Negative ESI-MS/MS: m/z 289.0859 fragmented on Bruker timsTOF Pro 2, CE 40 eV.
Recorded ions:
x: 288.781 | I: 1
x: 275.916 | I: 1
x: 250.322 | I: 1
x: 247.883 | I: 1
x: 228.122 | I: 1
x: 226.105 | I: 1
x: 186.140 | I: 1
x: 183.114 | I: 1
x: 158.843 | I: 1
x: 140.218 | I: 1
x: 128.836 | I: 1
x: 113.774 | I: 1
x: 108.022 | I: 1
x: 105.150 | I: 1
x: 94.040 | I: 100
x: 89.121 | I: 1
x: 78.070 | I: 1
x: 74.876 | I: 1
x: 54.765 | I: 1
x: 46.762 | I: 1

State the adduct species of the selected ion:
[M-H]-
What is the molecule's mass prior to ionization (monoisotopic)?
290.0934
Suggest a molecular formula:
C14H15ClN4O
Major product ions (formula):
94.040 C4H4N3-
Candidate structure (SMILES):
CC(NC(=O)C1CC1c1cccc(Cl)c1)c1nc[nH]n1
